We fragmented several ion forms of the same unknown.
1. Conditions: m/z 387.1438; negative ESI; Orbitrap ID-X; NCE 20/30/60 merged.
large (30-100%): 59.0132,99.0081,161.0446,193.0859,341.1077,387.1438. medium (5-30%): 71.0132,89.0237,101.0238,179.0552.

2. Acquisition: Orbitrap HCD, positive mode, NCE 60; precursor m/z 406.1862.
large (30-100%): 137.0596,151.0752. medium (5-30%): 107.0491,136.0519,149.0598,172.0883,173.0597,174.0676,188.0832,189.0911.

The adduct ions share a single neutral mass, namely 388.1511 from 387.1438 as [M-H]-, 388.1524 from 406.1862 as [M+NH4]+.
formula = C21H24O7
fragments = from the [M+NH4]+ precursor, 189.0911 C12H13O2+; 188.0832 C12H12O2+; 172.0883 C12H12O+; 151.0752 C9H11O2+; 137.0596 C8H9O2+
name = Trachelogenin
smiles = O=C1OCC(Cc2ccc(OC)c(OC)c2)C1(O)Cc1ccc(O)c(OC)c1
